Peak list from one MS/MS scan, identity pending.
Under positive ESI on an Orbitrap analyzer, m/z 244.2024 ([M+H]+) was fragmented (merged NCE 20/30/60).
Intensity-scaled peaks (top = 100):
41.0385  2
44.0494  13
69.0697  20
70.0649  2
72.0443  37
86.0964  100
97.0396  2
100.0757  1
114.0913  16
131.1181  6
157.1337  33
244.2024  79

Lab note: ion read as [M+H]+, so M = 244.2024 - 1.0073 = 243.1951 Da.
At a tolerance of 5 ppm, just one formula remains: C12H25N3O2, with +1.8 ppm error and an RDBE of 2.
Explaining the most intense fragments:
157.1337 C8H17N2O+, loss of morpholine (C4H9NO)
131.1181 C6H15N2O+, loss of C6H11NO
114.0913 C6H12NO+, loss of C6H14N2O
86.0964 C5H12N+, loss of C7H14N2O2; leucine/isoleucine immonium
72.0443 C3H6NO+, loss of C9H20N2O
69.0697 C5H9+, loss of C7H17N3O2
44.0494 C2H6N+, loss of C10H20N2O2
The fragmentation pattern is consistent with CCC(C)C(N)C(=O)NCCN1CCOCC1, formula C12H25N3O2.
